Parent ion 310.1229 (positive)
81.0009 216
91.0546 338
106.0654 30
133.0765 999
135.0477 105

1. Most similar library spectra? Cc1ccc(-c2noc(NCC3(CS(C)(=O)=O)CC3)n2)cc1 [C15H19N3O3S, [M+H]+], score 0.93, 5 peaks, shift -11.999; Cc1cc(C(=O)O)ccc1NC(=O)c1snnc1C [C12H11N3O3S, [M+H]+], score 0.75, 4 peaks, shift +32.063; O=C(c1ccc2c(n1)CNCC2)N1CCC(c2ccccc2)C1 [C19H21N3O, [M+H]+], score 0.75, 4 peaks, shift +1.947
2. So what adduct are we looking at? [M+H]+
3. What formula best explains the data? C14H19N3O3S
4. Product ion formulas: 133.0765 C8H9N2+, 91.0546 C7H7+, 81.0009 CH5O2S+
5. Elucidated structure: Cc1ccc(-c2noc(NC(C)CCS(C)(=O)=O)n2)cc1
6. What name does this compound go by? N-(4-methanesulfonylbutan-2-yl)-3-(4-methylphenyl)-1,2,4-oxadiazol-5-amine
7. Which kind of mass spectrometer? Bruker timsTOF Pro 2
8. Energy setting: stepped 20/40/60 eV
9. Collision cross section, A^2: 244.1
